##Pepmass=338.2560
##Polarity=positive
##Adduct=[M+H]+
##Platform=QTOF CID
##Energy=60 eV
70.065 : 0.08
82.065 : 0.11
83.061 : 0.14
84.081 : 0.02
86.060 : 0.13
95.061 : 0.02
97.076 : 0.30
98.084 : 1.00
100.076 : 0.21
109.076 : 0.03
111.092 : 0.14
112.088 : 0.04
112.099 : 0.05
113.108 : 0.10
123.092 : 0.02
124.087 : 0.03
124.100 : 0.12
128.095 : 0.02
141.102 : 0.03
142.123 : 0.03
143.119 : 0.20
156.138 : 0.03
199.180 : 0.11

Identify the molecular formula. C17H31N5O2. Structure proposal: N1(CC(=O)Nc2cc(C)nn2C)CCN(CC(O)C(C)(C)C)CC1.
